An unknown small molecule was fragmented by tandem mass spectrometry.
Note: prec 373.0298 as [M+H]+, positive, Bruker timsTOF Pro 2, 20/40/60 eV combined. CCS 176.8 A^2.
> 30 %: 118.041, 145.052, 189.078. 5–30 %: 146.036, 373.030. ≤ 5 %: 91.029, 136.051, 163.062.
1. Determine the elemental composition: C16H13BrN4O2
2. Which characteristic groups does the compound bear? amide, benzene ring, pyridine, imidazole, aryl bromide
3. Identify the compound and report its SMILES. O=C(c1ccc2nc[nH]c2n1)N1CCOc2ccc(Br)cc2C1
